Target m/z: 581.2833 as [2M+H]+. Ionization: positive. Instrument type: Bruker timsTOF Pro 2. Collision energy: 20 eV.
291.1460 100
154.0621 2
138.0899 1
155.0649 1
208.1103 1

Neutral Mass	290.1379
Formula	C14H18N4O3
Name	5-methoxy-N-[1-(2-methylcyclopropyl)-5-oxopyrrolidin-3-yl]pyrimidine-2-carboxamide
Smiles	COc1cnc(C(=O)NC2CC(=O)N(C3CC3C)C2)nc1
